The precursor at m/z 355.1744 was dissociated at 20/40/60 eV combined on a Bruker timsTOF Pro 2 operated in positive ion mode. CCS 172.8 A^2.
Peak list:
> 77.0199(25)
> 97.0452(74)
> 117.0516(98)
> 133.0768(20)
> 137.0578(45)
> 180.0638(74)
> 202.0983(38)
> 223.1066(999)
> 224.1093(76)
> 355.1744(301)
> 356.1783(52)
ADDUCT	[M+H]+
NEUTRAL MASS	354.1667
FORMULA	C17H21F3N4O
PRECURSOR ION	C17H22F3N4O+
FRAGMENTS	223.1066 C9H14F3N2O+; 202.0983 C11H12N3O+; 180.0638 C7H9F3NO+; 137.0578 C6H8F3+; 117.0516 C6H7F2+; 97.0452 C6H6F+
NAME	N-[2-(2-methyl-1H-1,3-benzodiazol-1-yl)ethyl]-3-(trifluoromethyl)piperidine-1-carboxamide
SMILES	Cc1nc2ccccc2n1CCNC(=O)N1CCCC(C(F)(F)F)C1
